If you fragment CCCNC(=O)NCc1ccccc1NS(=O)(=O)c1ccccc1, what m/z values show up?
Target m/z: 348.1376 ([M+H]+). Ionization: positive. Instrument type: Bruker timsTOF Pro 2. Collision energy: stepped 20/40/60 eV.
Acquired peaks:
#mass/charge Height label
182.097 100
167.074 49
180.081 36
246.059 29 C13H12NO2S+
263.085 12 C13H15N2O2S+
77.039 8 C6H5+
